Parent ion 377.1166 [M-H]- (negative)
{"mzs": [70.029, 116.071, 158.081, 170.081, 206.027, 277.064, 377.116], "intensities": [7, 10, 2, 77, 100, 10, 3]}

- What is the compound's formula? C18H22N2O5S
- What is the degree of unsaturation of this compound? 9
- What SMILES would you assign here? CC(C)(CNC(=O)CCNS(=O)(=O)c1ccc2ccccc2c1)C(=O)O
- Name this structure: 2,2-dimethyl-3-[3-(naphthalene-2-sulfonamido)propanamido]propanoic acid
- Which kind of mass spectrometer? Orbitrap ID-X
- CE: NCE 30%
